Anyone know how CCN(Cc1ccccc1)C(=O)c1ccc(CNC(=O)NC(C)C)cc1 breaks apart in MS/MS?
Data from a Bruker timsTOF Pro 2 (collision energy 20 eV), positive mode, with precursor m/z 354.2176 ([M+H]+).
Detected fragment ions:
- LARGE, >30%: 295.1446, 354.2180
- MEDIUM, 5-30%: 91.0543, 219.1127, 252.1383, 312.1715
- SMALL, <5%: 162.0914
CCS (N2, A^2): 196.8
